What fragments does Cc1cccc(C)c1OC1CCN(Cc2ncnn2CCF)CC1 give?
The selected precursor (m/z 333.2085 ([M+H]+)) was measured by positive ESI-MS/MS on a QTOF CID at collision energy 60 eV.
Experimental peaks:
ProductMz height    Annotation
77.039    198
79.056    306
82.066    531       C5H8N+
96.081    999       C6H10N+
97.090    552       C6H11N+
103.056   187
105.071   977
117.070   111       C9H9+
119.086   429
135.082   153       C9H11O+
145.066   167       C10H9O+
160.089   178
CCS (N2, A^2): 182.6
